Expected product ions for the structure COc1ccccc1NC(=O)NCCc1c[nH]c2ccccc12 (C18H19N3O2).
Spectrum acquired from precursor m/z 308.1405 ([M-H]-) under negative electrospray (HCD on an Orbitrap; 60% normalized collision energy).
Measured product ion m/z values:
Abundant (>30%) | 107.038 [C6H5NO-],159.093 [C10H11N2-]
Less abundant (5-30%) | 41.998 [CNO-],129.059 [C9H7N-]
Low abundance (<5%) | 122.061 [C7H8NO-]
